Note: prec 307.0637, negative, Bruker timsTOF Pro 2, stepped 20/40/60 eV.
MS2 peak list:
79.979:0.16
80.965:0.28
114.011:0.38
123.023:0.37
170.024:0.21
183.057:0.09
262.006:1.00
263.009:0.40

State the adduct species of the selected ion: [M-H]-. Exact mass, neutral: 308.0710. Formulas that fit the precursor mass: C10H17ClN4O3S (0.0 ppm), C8H11ClF2N8O (-0.9 ppm), C10H11F3N4O4 (-7.3 ppm); 67 CHNOPSFCl formulas within 10 ppm. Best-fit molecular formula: C10H17ClN4O3S. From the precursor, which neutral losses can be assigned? C2H7N (dimethylamine or ethylamine) to 262.006. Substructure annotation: amide, sulfonamide, aryl chloride. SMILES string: c1(C(=O)NCCNS(=O)(=O)N(C)C)cc(Cl)cn1C.
